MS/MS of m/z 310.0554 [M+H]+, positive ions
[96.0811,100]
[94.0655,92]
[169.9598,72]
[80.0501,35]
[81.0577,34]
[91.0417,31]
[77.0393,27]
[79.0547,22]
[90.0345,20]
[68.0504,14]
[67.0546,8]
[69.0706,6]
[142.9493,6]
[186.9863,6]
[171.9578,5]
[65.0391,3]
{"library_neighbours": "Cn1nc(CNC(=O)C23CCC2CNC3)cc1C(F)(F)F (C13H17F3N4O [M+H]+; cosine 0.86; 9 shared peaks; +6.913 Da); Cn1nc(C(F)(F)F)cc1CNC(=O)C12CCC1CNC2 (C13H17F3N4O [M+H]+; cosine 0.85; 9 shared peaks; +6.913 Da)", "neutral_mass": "309.0477", "formula": "C13H16BrN3O", "groups": "amide, secondary amine, pyridine, pyrrolidine, aryl bromide", "smiles": "O=C(NCc1ncccc1Br)C12CCC1CNC2", "name": "rac-(1R,5R)-N-[(3-bromopyridin-2-yl)methyl]-3-azabicyclo[3.2.0]heptane-1-carboxamide", "instrument": "Bruker timsTOF Pro 2", "collision_energy": "60 eV", "ccs": "168.2"}
